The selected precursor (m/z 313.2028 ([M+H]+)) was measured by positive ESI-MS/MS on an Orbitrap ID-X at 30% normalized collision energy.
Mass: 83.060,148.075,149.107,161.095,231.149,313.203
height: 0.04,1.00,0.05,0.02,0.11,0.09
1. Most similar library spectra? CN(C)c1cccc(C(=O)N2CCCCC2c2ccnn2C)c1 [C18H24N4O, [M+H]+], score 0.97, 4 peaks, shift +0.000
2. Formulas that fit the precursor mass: C18H24N4O (+1.6 ppm), C15H25FN4O2 (-2.0 ppm), C14H29FO6 (+2.3 ppm), C16H29N2O2P (-3.7 ppm), C17H29ClN2O (-4.2 ppm); 10 CHNOPSFCl formulas within 5 ppm
3. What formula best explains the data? C18H24N4O
4. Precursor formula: C18H25N4O+
5. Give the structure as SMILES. Cc1cc(C)nc(N2CCC(COc3ncccc3C)CC2)n1
